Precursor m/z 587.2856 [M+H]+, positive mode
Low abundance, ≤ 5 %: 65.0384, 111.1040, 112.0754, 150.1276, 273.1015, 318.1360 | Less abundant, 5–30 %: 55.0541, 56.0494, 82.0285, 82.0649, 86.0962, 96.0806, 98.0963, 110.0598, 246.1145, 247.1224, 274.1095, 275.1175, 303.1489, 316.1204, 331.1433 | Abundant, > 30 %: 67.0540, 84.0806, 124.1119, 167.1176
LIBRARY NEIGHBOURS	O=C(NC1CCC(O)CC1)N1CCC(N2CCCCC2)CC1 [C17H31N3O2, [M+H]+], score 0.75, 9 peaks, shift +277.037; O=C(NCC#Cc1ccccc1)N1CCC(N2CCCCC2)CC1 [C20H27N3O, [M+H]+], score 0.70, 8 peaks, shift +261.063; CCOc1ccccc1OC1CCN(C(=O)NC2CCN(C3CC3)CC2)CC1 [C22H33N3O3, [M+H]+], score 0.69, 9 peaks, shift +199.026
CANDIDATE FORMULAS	C20H40ClF5N8O4 (+0.3 ppm), C33H38N4O6 (-1.4 ppm), C29H46O10S (-4.9 ppm); 229 CHNOPSFCl formulas within 5 ppm
FORMULA	C33H38N4O6
CLASS	Camptothecins
NP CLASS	Alkaloids > Tryptophan alkaloids
GROUPS	lactone, alcohol, tertiary amine, carbamate, benzene ring, pyridine, piperidine
SMILES	CCc1c2c(nc3ccc(OC(=O)N4CCC(N5CCCCC5)CC4)cc13)-c1cc3c(c(=O)n1C2)COC(=O)C3(O)CC
NAME	irinotecan
INSTRUMENT	Orbitrap ID-X
COLLISION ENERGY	NCE 60
